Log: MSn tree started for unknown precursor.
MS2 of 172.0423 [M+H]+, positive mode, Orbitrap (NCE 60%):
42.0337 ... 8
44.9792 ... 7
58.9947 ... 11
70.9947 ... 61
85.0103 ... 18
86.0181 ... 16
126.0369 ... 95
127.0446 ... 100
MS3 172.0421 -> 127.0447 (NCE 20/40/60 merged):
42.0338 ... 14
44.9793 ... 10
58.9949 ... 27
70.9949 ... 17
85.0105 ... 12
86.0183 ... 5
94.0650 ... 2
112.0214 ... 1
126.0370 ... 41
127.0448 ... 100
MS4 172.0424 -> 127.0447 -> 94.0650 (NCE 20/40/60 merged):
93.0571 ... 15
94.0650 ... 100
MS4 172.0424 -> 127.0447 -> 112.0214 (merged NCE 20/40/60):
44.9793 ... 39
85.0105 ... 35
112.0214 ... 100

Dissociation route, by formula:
C7H10NO2S+ -(CHO2)-> C6H9NS+ -(HS)-> C6H8N+
C7H10NO2S+ -(CHO2)-> C6H9NS+ -(CH3)-> C5H6NS+
Formula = C7H9NO2S
Smiles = Cc1nc(C)c(CC(=O)O)s1
